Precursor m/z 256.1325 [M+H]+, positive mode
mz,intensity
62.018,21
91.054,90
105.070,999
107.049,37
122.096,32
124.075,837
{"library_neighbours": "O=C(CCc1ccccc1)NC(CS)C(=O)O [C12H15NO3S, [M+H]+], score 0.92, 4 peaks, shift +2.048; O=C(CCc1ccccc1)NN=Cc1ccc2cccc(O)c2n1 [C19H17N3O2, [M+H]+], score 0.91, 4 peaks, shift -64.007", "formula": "C16H17NO2", "fragments": "124.075 C7H10NO+, 122.096 C8H12N+, 107.049 C7H7O+, 105.070 C8H9+, 91.054 C7H7+", "diagnostic_ions": "91.054 = benzyl/tropylium", "smiles": "Cc1ccc(O)c(NC(=O)CCc2ccccc2)c1", "instrument": "Orbitrap ID-X", "collision_energy": "30% (normalized)"}
